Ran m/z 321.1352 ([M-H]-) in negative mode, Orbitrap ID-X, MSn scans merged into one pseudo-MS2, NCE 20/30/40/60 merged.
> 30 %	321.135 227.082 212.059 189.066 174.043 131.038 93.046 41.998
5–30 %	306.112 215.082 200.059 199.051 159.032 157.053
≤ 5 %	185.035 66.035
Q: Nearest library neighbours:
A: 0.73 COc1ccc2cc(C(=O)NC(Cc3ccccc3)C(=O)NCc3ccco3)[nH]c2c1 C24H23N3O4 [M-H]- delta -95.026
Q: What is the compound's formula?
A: C18H18N4O2
Q: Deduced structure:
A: COc1ccc2cc(C(=O)NC3CN(c4ccccn4)C3)[nH]c2c1
Q: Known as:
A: 6-methoxy-N-[1-(pyridin-2-yl)azetidin-3-yl]-1H-indole-2-carboxamide
